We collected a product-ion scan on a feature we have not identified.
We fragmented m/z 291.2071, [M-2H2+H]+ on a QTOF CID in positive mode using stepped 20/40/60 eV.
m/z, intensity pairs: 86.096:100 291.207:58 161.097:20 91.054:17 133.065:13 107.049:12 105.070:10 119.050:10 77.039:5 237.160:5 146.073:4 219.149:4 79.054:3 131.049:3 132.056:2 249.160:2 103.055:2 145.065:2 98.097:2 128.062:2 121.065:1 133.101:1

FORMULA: C17H30N2O2
GROUPS: amide; alcohol; tertiary amine
SMILES: C1(CO)CCCC(NC(=O)C2CN(C3CCCCC3)C2)C1
